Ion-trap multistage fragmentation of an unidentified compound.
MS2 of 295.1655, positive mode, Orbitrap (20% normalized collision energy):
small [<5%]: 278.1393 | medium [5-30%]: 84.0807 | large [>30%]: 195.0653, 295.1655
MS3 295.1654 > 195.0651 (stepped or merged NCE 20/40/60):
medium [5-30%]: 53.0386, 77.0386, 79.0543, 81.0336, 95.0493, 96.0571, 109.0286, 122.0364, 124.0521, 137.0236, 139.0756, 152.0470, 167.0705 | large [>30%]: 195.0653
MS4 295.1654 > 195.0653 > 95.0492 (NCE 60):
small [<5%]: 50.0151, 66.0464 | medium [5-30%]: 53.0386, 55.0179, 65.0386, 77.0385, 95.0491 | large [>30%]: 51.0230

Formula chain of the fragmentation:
C15H23N2O4+ -(C5H12N2)-> C10H11O4+ -(C4H4O3)-> C6H7O+
Adduct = [M+H]+
Formula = C15H22N2O4
Name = troxipide
Smiles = COc1cc(C(=O)NC2CCCNC2)cc(OC)c1OC
